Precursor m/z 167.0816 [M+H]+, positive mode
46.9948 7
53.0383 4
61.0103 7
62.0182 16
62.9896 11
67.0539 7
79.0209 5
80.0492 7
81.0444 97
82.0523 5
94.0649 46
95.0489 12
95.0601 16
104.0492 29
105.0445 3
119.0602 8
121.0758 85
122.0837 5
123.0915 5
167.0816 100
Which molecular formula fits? C8H10N2O2. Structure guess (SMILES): O=C(O)C1CCn2cncc2C1. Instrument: Orbitrap ID-X. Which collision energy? 45% (normalized).
